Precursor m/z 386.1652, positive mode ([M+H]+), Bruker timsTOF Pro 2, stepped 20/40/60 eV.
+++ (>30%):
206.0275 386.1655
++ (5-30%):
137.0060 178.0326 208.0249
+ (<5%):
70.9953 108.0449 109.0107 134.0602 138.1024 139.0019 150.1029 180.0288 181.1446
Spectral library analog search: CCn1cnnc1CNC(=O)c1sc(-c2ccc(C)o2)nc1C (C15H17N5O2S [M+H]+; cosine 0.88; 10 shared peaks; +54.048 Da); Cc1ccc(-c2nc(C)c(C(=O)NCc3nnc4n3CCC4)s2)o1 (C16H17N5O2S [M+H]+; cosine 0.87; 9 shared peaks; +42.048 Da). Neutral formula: C19H23N5O2S. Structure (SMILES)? Cc1ccc(-c2nc(C)c(C(=O)N(C)Cc3nnc4n3CCCCC4)s2)o1.
